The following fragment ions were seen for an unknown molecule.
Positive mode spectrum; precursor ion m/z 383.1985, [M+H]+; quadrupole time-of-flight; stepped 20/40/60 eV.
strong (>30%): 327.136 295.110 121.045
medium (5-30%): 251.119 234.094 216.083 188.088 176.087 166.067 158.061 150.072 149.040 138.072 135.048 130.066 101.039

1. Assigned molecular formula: C19H27FN2O5
2. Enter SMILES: COC(C)(C(=O)NCC1(O)CN(C(=O)OC(C)(C)C)C1)c1ccccc1F
